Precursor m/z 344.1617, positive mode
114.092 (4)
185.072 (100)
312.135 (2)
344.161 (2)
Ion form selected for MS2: [M+H]+. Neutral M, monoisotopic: 343.1532. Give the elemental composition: C18H21N3O4. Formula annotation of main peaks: 185.072 C11H9N2O+; 114.092 C6H12NO+. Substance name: 2-(methoxymethyl)-1-(1-methyl-5-phenyl-1H-pyrazole-4-carbonyl)pyrrolidine-2-carboxylic acid. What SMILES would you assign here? COCC1(C(=O)O)CCCN1C(=O)c1cnn(C)c1-c1ccccc1. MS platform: Bruker timsTOF Pro 2. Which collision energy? 20 eV. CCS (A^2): 176.5.
